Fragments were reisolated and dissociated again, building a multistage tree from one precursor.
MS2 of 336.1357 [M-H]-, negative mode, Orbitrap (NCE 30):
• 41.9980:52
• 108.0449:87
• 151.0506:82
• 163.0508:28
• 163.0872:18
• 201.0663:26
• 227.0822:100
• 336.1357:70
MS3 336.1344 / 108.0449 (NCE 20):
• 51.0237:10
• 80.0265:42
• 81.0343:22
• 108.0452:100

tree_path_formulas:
C19H18N3O3-, minus C13H12N2O2 gives C6H6NO-
FORMULA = C19H19N3O3
SMILES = Cc1ccc(-c2nc(CCNC(=O)c3ccc(=O)n(C)c3)co2)cc1
